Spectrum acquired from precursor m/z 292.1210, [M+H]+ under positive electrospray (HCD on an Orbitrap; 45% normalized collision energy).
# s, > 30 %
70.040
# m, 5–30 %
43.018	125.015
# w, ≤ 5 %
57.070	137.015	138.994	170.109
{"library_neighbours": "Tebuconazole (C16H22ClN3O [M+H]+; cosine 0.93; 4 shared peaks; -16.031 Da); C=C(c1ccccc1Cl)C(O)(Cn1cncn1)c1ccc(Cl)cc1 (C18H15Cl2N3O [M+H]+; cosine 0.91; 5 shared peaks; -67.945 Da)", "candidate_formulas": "C15H18ClN3O (-0.4 ppm), C9H19F2NO7 (+2.6 ppm), C13H22FNOS2 (+3.6 ppm), C11H19FN3O3P (-3.7 ppm), C10H18ClF4N3 (+4.1 ppm); 13 CHNOPSFCl formulas within 5 ppm", "formula": "C15H18ClN3O", "precursor_ion": "C15H19ClN3O+", "fragments": "125.015 C7H6Cl+, 70.040 C2H4N3+", "diagnostic_ions": "125.015 = chlorobenzyl", "groups": "alcohol; benzene ring; aryl chloride", "smiles": "n1cnn(C(=Cc2ccc(Cl)cc2)C(O)C(C)(C)C)c1", "name": "Uniconazole"}
